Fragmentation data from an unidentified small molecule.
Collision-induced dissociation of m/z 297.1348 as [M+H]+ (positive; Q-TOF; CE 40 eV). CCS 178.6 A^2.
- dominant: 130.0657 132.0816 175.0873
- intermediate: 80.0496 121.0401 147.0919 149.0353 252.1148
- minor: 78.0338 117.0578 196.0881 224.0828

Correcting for [M+H]+, the parent compound comes out at 297.1348 - 1.0073 = 296.1275 Da.
Of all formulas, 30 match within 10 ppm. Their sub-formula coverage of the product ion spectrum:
C16H16N4O2 +0.7 ppm, 100%
C13H17FN4O3 -3.2 ppm, 97%
C11H17ClN8 +3.6 ppm, 95%
C14H21N2O3P -4.9 ppm, 97%
C15H21ClN2O2 -5.5 ppm, 97%
C16H16N4O2 explains the most fragment signal, so it is taken as the formula (+0.7 ppm, 11 rings plus double bonds).
Observed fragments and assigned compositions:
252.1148 C15H14N3O+, loss of formamide (or NH3 + CO) (CH3NO)
175.0873 C10H11N2O+, loss of C6H6N2O
149.0353 C7H5N2O2+, loss of C9H12N2
147.0919 C9H11N2+, loss of C7H6N2O2
132.0816 C9H10N+, loss of C7H7N3O2
130.0657 C9H8N+, loss of C7H9N3O2
80.0496 C5H6N+, loss of C11H11N3O2
Assigned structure NC(=O)c1ccc(C(=O)N2CCCC2c2ccncc2)cn1; molecular formula C16H16N4O2.
